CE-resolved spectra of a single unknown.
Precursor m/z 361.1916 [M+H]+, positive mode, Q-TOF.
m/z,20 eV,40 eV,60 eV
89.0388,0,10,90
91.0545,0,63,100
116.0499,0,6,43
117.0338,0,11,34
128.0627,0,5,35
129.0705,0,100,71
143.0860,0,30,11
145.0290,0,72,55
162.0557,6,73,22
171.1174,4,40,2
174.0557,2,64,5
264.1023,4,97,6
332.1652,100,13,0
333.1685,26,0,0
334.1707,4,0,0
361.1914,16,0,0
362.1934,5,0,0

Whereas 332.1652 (C22H22NO2+) is the most intense fragment under gentle conditions, 91.0545 (C7H7+) prevails under harsh ones.
Peak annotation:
332.1652 C22H22NO2+; 264.1023 C17H14NO2+; 174.0557 C10H8NO2+; 171.1174 C13H15+; 162.0557 C9H8NO2+; 145.0290 C9H5O2+; 143.0860 C11H11+; 129.0705 C10H9+
What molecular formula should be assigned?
C23H24N2O2
In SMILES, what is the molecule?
O=C1NCC(C(=O)N2CC(c3ccccc3)C3CCCC32)c2ccccc21
